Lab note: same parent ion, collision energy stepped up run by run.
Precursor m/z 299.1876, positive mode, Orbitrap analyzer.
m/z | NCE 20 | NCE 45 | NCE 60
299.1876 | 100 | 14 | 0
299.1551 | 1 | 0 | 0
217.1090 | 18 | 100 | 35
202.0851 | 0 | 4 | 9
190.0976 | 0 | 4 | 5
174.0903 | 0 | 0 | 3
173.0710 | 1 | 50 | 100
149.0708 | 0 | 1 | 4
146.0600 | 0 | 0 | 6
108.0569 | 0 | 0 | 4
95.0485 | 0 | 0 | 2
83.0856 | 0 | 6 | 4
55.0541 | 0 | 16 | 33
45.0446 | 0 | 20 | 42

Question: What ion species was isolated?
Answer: [M+H]+
Question: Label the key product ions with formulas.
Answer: 217.1090 C11H13N4O+; 55.0541 C4H7+
Question: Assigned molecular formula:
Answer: C17H22N4O
Question: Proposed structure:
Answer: COc1ccc(Nc2cc(NC3CCCCC3)ncn2)cc1
Question: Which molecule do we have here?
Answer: VUT-MK142
